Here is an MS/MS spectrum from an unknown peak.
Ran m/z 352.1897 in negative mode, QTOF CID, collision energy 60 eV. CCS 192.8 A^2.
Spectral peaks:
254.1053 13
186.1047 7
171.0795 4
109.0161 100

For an [M-H]- ion, the uncharged species has mass 352.1897 + 1.0073 = 353.1970 Da.
A 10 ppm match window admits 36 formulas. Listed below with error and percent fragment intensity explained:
C18H23N7O +1.6 ppm, 100%
C14H28FN3O6 +2.2 ppm, 100%
C18H31N3S2 +2.9 ppm, 100%
C17H27N3O5 +5.4 ppm, 100%
Equal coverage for C18H23N7O and C18H31N3S2 in the MS/MS; the formula we report is C18H23N7O (+1.6 ppm, RDBE 11).
Observed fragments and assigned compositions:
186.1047 C11H12N3-, loss of C7H10N4O
109.0161 C3HN4O-, loss of C15H21N3
Result: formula C18H23N7O, SMILES Cc1nn(C)c2nc(C3CC3)cc(C(=O)Nc3ncnn3C(C)(C)C)c12
